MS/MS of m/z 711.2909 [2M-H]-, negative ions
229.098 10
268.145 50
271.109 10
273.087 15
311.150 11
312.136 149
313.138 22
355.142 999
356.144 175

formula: C18H20N4O4
smiles: Cc1cc(C(=O)Nc2ccc(C(=O)N3CCC(C(=O)O)CC3)cc2)n[nH]1
name: 1-[4-(5-methyl-1H-pyrazole-3-amido)benzoyl]piperidine-4-carboxylic acid
instrument: Bruker timsTOF Pro 2
collision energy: 20/40/60 eV combined
ccs: 272.5
